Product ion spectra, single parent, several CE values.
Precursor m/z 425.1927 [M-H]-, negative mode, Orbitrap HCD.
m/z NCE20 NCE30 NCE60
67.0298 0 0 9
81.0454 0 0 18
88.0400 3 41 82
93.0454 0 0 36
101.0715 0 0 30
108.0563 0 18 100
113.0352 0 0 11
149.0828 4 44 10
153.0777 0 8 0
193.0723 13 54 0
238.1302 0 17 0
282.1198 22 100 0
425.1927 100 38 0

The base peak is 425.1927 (C21H25N6O4-) when the collision energy is low and 108.0563 (C5H6N3-) when it is high.
Q: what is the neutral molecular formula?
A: C21H26N6O4
Q: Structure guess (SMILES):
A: Cc1[nH]c2ccccc2c1CC(NC(=O)C(N)Cc1cnc[nH]1)C(=O)NC(C)C(=O)O
Q: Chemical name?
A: His-[D-2-ME-Trp]-Ala
